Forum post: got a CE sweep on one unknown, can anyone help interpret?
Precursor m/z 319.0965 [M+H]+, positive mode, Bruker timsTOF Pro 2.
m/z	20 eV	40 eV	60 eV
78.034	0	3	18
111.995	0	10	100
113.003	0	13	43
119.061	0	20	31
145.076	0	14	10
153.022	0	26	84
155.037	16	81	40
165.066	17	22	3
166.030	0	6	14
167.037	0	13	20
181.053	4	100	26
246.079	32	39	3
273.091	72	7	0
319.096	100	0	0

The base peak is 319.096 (C15H16ClN4O2+) when the collision energy is low and 111.995 (C5H3ClN+) when it is high.
Which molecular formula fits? C15H15ClN4O2
In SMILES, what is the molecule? OC(=O)c1cccc(N2CCN(c3ncccc3Cl)CC2)n1
